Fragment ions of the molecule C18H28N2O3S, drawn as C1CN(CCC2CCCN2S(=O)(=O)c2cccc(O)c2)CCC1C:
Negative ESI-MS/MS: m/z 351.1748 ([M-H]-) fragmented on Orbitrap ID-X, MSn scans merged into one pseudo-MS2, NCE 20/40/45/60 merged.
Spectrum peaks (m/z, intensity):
strong (>30%): 351.1729 [C18H27N2O3S-] 92.0265 [C6H4O-]
medium (5-30%): 155.9882 [C6H4O3S-] 108.0214
weak (<5%): 95.0136 109.0292 80.0266 82.0056 64.9698 [HO2S-]
